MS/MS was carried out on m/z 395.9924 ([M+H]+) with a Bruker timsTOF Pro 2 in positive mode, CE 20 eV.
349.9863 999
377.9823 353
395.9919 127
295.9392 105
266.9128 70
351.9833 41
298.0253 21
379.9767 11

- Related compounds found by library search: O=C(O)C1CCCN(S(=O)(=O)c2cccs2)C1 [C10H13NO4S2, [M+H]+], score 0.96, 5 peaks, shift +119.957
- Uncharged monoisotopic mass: 394.9838
- what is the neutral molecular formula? C13H15BrFNO5S
- What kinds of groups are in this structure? carboxylic acid, methoxy, sulfonamide, benzene ring, piperidine, aryl fluoride, aryl bromide
- Report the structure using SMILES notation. COc1cc(Br)c(F)cc1S(=O)(=O)N1CCCC(C(=O)O)C1
- So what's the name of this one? 1-(4-bromo-5-fluoro-2-methoxybenzenesulfonyl)piperidine-3-carboxylic acid
